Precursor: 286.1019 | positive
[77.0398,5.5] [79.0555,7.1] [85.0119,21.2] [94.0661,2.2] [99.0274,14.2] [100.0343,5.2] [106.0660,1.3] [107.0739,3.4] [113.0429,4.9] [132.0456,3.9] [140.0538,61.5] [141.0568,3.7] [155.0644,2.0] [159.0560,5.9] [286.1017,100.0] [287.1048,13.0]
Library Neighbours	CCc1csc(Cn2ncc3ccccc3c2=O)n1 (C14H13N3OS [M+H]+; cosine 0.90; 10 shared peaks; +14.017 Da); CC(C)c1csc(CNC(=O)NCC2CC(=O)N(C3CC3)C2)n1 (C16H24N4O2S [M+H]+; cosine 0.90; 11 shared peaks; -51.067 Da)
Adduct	[M+H]+
Formula	C15H15N3OS
Precursor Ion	C15H16N3OS+
Groups	benzene ring, thiazole
Smiles	c1ccc2cnn(Cc3nc(C(C)C)cs3)c(=O)c2c1
Name	2-{[4-(propan-2-yl)-1,3-thiazol-2-yl]methyl}-1,2-dihydrophthalazin-1-one
Instrument	Bruker timsTOF Pro 2
Collision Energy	20/40/60 eV combined
Ccs	162.2
